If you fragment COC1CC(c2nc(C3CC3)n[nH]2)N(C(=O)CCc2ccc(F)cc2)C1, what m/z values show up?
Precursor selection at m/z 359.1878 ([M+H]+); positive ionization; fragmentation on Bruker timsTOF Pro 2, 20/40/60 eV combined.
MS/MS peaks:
78.035;2 82.041;3 100.077;7 103.055;5 109.046;14 110.072;44 123.061;9 136.088;14 160.088;18 177.114;12
209.141;70 224.109;6 327.163;3 359.188;100
CCS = 179.5
